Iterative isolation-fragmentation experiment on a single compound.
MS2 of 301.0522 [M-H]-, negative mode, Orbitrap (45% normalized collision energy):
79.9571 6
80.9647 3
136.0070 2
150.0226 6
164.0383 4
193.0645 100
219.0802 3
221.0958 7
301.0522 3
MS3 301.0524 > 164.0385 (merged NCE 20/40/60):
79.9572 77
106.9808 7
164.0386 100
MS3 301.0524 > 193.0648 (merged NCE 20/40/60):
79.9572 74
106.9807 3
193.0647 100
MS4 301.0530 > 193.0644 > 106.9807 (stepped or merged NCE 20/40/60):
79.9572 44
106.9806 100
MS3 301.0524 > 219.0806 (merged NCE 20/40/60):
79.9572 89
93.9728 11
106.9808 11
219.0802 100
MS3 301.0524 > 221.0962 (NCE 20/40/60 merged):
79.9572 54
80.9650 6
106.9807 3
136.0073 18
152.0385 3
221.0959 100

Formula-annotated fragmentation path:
C8H17N2O6S2- -(C3H7NO3S)-> C5H10NO3S-
C8H17N2O6S2- -(C2H4O3S)-> C6H13N2O3S- -(C4H10N2)-> C2H3O3S-
C8H17N2O6S2- -(H2O3S)-> C8H15N2O3S-
C8H17N2O6S2- -(O3S)-> C8H17N2O3S-
formula	C8H18N2O6S2
smiles	O=S(=O)(O)CCN1CCN(CCS(=O)(=O)O)CC1
name	PIPES
